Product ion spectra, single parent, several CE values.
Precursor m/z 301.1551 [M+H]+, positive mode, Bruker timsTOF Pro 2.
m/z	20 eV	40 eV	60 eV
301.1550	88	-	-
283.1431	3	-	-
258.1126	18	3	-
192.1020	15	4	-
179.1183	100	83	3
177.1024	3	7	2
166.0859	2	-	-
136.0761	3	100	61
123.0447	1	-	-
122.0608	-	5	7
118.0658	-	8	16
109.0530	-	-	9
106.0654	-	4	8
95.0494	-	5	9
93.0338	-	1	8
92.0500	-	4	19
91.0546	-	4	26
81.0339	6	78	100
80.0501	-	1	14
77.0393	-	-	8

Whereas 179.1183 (C10H15N2O+) is the most intense fragment under gentle conditions, 81.0339 (C5H5O+) prevails under harsh ones.
Formula	C17H20N2O3
Smiles	O=C(CCc1ccco1)N1CCN(c2ccccc2O)CC1
Name	3-(furan-2-yl)-1-[4-(2-hydroxyphenyl)piperazin-1-yl]propan-1-one
